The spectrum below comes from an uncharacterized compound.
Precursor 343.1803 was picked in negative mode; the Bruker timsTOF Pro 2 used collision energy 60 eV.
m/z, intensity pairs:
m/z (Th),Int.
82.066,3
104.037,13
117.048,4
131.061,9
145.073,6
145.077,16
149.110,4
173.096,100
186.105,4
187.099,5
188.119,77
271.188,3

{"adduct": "[M-H]-", "formula": "C18H24N4O3", "smiles": "Cc1nn(C)c2nc(C(C)C)cc(C(=O)NC3(C(=O)O)CCCC3)c12"}
